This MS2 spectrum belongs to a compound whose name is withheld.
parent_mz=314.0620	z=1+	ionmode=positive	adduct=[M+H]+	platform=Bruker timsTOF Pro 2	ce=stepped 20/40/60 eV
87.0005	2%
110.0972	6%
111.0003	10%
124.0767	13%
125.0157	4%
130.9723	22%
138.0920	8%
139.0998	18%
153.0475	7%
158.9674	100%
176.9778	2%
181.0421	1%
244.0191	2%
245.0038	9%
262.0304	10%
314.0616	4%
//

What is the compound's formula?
C14H16ClNO3S
Library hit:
N-(but-3-yn-2-yl)-2-(4-chlorobenzenesulfonyl)-2-methylpropanamide
What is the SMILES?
C#CC(C)NC(=O)C(C)(C)S(=O)(=O)c1ccc(Cl)cc1
